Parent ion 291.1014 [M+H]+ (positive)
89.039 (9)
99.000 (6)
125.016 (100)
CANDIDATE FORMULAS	C11H15F5O3 (0.0 ppm), C14H15ClN4O (+2.4 ppm), C12H14N6OS (-3.0 ppm), C10H20ClFO6 (+3.0 ppm), C10H21Cl2FN2O2 (-7.9 ppm); 48 CHNOPSFCl formulas within 10 ppm
FORMULA	C14H15ClN4O
PRECURSOR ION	C14H16ClN4O+
FRAGMENTS	125.016 C7H6Cl+; 89.039 C7H5+
GROUPS	amide, benzene ring, aryl chloride
SMILES	Cc1n[nH]nc1C(=O)N(Cc1ccc(Cl)cc1)C1CC1
INSTRUMENT	Bruker timsTOF Pro 2
COLLISION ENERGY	stepped 20/40/60 eV
CCS	167.7
